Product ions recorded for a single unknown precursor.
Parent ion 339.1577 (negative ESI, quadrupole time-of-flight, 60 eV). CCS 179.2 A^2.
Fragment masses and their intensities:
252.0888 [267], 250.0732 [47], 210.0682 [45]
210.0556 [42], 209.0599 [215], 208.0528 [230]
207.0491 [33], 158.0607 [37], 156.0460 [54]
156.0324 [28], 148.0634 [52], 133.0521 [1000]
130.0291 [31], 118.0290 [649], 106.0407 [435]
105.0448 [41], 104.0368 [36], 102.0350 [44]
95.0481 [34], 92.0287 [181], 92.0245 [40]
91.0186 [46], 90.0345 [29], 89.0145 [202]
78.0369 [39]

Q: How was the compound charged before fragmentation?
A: [M-H]-
Q: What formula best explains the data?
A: C17H20N6O2
Q: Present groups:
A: amide; aniline nitrogen; benzene ring
Q: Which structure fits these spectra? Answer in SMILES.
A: n1c(C)nc2ccc(NCc3cccc(OCC(=O)N(C)C)c3)nn12
